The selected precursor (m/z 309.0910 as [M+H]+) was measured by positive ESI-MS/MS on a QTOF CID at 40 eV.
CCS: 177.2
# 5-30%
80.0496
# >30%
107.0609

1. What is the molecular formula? C14H16N2O4S
2. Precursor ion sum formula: C14H17N2O4S+
3. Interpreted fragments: 107.0609 C6H7N2+, 80.0496 C5H6N+
4. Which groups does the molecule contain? methoxy; sulfonamide; benzene ring; pyridine
5. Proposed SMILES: COc1ccc(S(=O)(=O)NCc2ccncc2)cc1OC
6. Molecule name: 3,4-dimethoxy-N-[(pyridin-4-yl)methyl]benzene-1-sulfonamide
